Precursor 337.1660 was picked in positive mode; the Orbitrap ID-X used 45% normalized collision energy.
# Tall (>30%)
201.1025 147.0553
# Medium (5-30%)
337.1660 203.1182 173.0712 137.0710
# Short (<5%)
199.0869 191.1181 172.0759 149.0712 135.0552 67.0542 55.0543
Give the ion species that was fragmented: [M+H]+. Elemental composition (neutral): C19H20N4O2. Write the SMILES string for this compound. c1ccc2oc(N3CCC(COc4ccc(C5CC5)nn4)C3)nc2c1.
